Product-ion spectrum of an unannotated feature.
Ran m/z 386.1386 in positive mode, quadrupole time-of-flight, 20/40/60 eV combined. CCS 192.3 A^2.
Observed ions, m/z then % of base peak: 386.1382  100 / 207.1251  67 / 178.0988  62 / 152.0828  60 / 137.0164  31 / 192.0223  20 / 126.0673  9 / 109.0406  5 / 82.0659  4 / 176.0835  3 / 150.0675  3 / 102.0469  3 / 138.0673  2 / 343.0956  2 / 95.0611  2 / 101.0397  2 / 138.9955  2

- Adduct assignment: [M+H]+
- Based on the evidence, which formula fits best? C19H20ClN5O2
- Title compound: 2-(4-{[5-(2-chlorophenyl)-1,3-oxazol-2-yl]methyl}piperazin-1-yl)-4-methoxypyrimidine
- Candidate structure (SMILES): COc1ccnc(N2CCN(Cc3ncc(-c4ccccc4Cl)o3)CC2)n1
